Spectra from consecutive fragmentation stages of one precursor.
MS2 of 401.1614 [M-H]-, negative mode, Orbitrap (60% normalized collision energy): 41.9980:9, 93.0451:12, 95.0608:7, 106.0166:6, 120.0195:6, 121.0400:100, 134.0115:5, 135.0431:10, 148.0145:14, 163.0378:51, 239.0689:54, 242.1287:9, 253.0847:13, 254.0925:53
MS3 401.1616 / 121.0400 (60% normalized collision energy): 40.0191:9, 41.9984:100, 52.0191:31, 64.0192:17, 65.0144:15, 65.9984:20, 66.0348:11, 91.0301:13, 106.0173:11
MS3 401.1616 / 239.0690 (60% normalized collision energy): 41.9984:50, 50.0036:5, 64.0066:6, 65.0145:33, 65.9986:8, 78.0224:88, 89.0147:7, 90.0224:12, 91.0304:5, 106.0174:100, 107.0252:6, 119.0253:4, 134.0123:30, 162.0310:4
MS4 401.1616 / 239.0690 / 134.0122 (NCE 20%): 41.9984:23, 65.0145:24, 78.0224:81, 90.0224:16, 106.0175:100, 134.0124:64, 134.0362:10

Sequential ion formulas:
C23H21N4O3-, minus C10H12NO gives C13H9N3O2-
Question: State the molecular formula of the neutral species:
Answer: C23H22N4O3
Question: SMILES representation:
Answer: c1cccc(C(C)NC(=O)c2cn(C)c3c(=O)n(Cc4ccccc4)c(=O)[nH]c23)c1
